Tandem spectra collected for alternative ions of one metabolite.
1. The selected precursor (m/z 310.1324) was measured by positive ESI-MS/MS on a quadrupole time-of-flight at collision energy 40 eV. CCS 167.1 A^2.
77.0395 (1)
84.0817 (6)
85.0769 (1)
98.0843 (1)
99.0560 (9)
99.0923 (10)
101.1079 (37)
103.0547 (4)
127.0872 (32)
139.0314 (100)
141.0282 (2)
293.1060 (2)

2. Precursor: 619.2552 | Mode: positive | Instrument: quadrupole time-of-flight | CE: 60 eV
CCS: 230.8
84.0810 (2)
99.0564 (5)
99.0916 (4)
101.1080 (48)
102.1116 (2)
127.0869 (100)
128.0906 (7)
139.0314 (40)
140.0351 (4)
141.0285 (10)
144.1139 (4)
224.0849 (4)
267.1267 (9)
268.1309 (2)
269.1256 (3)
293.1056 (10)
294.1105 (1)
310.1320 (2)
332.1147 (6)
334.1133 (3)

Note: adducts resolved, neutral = 309.1251 from 310.1324 as [M+H]+; 309.1240 from 619.2552 as [2M+H]+.
1. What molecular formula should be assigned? C15H20ClN3O2
2. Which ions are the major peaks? from the [2M+H]+ precursor, 293.1056 C15H18ClN2O2+, 267.1267 C14H20ClN2O+, 139.0314 C8H8Cl+, 127.0869 C6H11N2O+, 101.1080 C5H13N2+
3. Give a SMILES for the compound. Cc1cccc(CC(=O)N2CCCN(C(N)=O)CC2)c1Cl
